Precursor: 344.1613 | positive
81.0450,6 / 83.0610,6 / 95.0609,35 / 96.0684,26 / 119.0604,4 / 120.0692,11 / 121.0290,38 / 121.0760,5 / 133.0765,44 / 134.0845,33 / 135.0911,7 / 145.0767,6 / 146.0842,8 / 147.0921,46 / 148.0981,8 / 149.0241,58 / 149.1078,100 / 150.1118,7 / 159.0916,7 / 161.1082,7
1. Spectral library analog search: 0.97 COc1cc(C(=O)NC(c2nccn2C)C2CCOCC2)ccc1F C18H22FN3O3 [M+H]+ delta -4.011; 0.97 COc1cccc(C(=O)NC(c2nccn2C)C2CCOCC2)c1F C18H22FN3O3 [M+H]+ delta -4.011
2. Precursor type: [M+H]+
3. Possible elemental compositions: C12H27Cl2N5O2 (-0.5 ppm), C11H18F5N7 (-1.1 ppm), C18H21N3O4 (+2.4 ppm), C11H26FN5O2S2 (+8.2 ppm); 50 CHNOPSFCl formulas within 10 ppm
4. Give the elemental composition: C18H21N3O4
5. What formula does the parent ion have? C18H22N3O4+
6. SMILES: Cn1ccnc1C(NC(=O)c1ccc2c(c1)OCO2)C1CCOCC1
7. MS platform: Bruker timsTOF Pro 2
8. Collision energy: 60 eV
9. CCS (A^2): 185.0
